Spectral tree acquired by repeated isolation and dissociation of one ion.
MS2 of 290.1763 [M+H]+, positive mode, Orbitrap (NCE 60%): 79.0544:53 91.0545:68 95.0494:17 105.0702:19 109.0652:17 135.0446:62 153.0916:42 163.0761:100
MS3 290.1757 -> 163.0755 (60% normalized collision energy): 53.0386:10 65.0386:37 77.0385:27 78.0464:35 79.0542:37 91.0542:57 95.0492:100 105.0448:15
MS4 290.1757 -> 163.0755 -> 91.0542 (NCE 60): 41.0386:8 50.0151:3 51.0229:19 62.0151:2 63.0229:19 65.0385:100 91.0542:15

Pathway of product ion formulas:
C17H24NO3+ -(C7H13NO)-> C10H11O2+ -(C3H4O2)-> C7H7+
Proposed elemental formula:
C17H23NO3
Enter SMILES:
C1CC2(CCO2)CCN1C(=O)c1ccc(C)c(OCC)c1
